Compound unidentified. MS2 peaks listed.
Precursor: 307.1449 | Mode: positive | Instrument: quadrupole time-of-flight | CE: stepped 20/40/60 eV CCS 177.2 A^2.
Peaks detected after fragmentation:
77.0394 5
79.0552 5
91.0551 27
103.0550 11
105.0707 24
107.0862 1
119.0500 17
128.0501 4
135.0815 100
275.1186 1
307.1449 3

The [M+H]+ assignment implies a neutral mass of 307.1449 - 1.0073 = 306.1376 Da.
The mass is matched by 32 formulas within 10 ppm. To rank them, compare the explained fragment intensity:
C12H15FN8O +7.6 ppm, 100%
C16H19FN2O3 -1.1 ppm, 99%
C19H18N2O2 +2.6 ppm, 99%
C16H22N2O2S -8.4 ppm, 99%
Both C19H18N2O2 and C12H15FN8O account for the product ions equally. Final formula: C19H18N2O2 (+2.6 ppm, RDBE 12).
Identify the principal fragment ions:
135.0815 C9H11O+, loss of C10H8N2O
128.0501 C9H6N+, loss of C10H13NO2
119.0500 C8H7O+, loss of C11H12N2O
105.0707 C8H9+, loss of C11H10N2O2
103.0550 C8H7+, loss of C11H12N2O2
91.0551 C7H7+, loss of C12H12N2O2; benzyl/tropylium
79.0552 C6H7+, loss of C13H12N2O2
77.0394 C6H5+, loss of C13H14N2O2; phenyl
Cleavage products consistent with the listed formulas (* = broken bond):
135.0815 *Cc1ccc(COC)cc1
128.0501 *c1nccc2ccccc12
119.0500 *c1ccc(COC)cc1
105.0707 *Cc1ccc(C*)cc1
The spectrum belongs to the C19H18N2O2 compound COCc1ccc(CNC(=O)c2nccc3ccccc23)cc1.
